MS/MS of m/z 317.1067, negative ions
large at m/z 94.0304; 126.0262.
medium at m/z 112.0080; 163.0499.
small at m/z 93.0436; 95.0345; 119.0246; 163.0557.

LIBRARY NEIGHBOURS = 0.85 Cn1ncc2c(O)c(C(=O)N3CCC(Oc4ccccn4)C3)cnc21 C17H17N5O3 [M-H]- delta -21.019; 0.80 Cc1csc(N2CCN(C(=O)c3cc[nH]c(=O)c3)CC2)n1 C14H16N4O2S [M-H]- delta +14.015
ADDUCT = [M-H]-
NEUTRAL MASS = 318.1150
CANDIDATE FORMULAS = C7H17ClF2N8O2 (+2.7 ppm), C15H18N4O2S (-3.4 ppm), C12H20Cl2N6 (+4.2 ppm); 61 CHNOPSFCl formulas within 10 ppm
FORMULA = C15H18N4O2S
PRECURSOR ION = C15H17N4O2S-
GROUPS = amide, pyridine, piperazine, thiazole
SMILES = Cc1nc(N2CCN(C(=O)c3cccnc3O)CC2)sc1C
INSTRUMENT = Bruker timsTOF Pro 2
COLLISION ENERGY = 60 eV
CCS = 181.6
